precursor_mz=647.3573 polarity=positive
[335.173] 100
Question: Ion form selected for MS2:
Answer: [2M+Na]+
Question: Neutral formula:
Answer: C19H24N2O2
Question: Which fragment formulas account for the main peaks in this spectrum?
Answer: 335.173 C19H24N2NaO2+
Question: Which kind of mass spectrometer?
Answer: Bruker timsTOF Pro 2
Question: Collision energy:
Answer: 20 eV
Question: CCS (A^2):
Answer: 258.3
